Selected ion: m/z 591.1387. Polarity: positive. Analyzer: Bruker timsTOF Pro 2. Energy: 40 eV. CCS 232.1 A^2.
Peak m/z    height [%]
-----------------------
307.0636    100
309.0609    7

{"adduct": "[2M+Na]+", "formula": "C11H13FN4O2S", "smiles": "CC(C)n1cnc(S(=O)(=O)Nc2ncccc2F)c1"}
